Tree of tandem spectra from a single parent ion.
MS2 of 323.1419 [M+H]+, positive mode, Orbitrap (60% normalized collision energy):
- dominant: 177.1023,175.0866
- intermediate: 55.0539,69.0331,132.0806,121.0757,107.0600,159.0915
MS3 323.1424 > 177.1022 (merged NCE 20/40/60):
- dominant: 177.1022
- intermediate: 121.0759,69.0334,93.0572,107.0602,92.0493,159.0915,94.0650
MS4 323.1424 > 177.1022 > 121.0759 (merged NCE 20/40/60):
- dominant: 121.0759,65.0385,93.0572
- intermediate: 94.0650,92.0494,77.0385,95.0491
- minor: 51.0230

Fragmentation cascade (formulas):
C16H23N2O3S+ -(C6H10O2S)-> C10H13N2O+ -(C3H4O)-> C7H9N2+
Q: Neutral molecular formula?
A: C16H22N2O3S
Q: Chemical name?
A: N-[4-(2-oxopyrrolidin-1-yl)phenyl]cyclohexanesulfonamide
Q: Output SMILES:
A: O=C1CCCN1c1ccc(NS(=O)(=O)C2CCCCC2)cc1
